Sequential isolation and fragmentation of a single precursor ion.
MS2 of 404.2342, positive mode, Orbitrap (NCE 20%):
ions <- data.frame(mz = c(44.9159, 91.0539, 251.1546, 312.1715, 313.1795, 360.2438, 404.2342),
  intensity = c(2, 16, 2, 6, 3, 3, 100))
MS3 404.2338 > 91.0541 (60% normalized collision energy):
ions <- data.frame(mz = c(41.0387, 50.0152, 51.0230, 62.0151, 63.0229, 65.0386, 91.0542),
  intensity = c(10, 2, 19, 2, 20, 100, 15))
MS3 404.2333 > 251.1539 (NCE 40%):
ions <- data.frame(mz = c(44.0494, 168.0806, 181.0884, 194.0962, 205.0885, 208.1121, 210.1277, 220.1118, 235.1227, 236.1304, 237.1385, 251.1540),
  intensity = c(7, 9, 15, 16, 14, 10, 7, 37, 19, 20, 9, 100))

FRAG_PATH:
C25H30N3O2+ -(C18H23N3O2)-> C7H7+
C25H30N3O2+ -(C8H11NO2)-> C17H19N2+
Which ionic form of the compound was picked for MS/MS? [M+H]+. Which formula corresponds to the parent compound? C25H29N3O2. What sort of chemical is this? Organoheterocyclic compounds > Quinolines and derivatives > Indoloquinolines. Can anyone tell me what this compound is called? metergoline. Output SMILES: CN1CC(CNC(=O)OCc2ccccc2)CC2c3cccc4c3c(cn4C)CC21.
